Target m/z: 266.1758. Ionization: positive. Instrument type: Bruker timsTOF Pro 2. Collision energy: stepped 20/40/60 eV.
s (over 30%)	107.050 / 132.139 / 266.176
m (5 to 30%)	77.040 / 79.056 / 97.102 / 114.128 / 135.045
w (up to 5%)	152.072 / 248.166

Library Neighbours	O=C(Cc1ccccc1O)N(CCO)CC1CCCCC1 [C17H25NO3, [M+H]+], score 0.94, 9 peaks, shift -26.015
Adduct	[M+H]+
Formula	C15H23NO3
Rdbe	5
Groups	amide, phenol, alcohol, benzene ring
Smiles	CC(C)(C)CC(CO)NC(=O)Cc1ccccc1O
